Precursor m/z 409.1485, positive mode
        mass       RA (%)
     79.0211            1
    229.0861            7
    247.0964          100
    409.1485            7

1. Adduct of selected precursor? [M+H]+
2. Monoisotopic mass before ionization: 408.1420
3. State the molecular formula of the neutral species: C20H24O9
4. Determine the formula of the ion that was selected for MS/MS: C20H25O9+
5. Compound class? Organooxygen compounds
6. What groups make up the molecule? ketone; phenol; alcohol; methoxy; glycoside; benzene ring
7. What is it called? Tinnevellin glucoside
8. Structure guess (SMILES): COc1cc(OC2OC(CO)C(O)C(O)C2O)cc2cc(C)c(C(C)=O)c(O)c12
9. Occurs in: Senna alexandrina
10. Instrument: Orbitrap ID-X
11. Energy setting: NCE 20%
